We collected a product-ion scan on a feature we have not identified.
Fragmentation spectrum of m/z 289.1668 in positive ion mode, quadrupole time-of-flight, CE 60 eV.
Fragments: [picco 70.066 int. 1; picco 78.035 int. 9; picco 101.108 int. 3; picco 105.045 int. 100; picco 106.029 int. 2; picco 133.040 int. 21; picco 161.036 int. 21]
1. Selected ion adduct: [M+H]+
2. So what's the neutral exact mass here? 288.1586
3. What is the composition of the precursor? C15H21N4O2+
4. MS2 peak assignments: 161.036 C8H5N2O2+; 133.040 C7H5N2O+; 105.045 C6H5N2+
5. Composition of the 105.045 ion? C6H5N2+
6. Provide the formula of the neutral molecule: C15H20N4O2
7. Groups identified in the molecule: amide, secondary amine, benzene ring, pyrrolidine, imidazole
8. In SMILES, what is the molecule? CCCN(C(=O)c1cccc2[nH]c(=O)[nH]c12)C1CCNC1
9. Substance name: 2-oxo-N-propyl-N-(pyrrolidin-3-yl)-2,3-dihydro-1H-1,3-benzodiazole-4-carboxamide
